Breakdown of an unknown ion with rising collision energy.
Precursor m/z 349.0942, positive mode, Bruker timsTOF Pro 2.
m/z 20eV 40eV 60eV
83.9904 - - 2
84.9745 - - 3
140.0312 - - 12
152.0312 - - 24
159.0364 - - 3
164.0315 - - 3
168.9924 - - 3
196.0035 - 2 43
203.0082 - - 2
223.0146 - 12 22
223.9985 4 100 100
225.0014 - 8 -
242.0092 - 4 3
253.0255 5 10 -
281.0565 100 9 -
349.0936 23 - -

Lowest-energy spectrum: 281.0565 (C13H11F2N2OS+) on top. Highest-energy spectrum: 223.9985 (C10H4F2NOS+) on top.
ADDUCT: [M+H]+
FRAGMENTS: 281.0565 C13H11F2N2OS+; 223.9985 C10H4F2NOS+; 223.0146 C10H5F2N2S+; 196.0035 C9H4F2NS+
FORMULA: C16H14F2N4OS
SMILES: O=C(NCCCn1ccnc1)c1csc(-c2c(F)cccc2F)n1
